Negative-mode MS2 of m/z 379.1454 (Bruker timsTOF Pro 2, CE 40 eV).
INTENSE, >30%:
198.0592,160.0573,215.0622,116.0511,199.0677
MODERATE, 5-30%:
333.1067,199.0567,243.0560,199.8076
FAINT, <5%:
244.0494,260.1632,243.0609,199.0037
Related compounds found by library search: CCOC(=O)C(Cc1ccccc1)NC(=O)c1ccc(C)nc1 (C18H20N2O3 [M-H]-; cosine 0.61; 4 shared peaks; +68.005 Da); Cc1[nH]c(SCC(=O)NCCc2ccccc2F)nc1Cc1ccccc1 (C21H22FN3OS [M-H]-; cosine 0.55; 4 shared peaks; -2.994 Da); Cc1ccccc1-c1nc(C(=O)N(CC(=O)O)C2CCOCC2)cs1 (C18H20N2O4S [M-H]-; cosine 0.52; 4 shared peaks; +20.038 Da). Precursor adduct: [M-H]-. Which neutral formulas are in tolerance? C15H18F2N8O2 (+1.6 ppm), C22H21FN2O3 (-2.5 ppm), C18H25N2O5P (+6.8 ppm); 104 CHNOPSFCl formulas within 10 ppm. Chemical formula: C22H21FN2O3. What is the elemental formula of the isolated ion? C22H20FN2O3-. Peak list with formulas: 333.1067 C20H14FN2O2-, 215.0622 C12H8FN2O-, 199.0677 C12H8FN2-, 160.0573 C10H7FN-, 116.0511 C8H6N-. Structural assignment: CCOC(=O)C(Cc1ccccc1)NC(=O)c1cc(C)nc2cc(F)ccc12.
